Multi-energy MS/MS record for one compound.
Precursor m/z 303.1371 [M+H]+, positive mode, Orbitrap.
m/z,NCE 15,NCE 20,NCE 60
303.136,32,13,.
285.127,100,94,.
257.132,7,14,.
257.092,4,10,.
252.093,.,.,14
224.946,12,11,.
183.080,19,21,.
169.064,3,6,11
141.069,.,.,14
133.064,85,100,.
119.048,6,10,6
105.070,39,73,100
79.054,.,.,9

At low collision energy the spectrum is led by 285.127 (C21H17O+); at high energy, 105.070 (C8H9+) takes over.
Fragments: 285.127 C21H17O+, 257.132 C20H17+, 252.093 C20H12+, 183.080 C13H11O+, 169.064 C12H9O+, 141.069 C11H9+, 133.064 C9H9O+, 105.070 C8H9+
Formula: C21H18O2
Smiles: c1cc(C(=O)COc2ccccc2-c2ccccc2)ccc1C
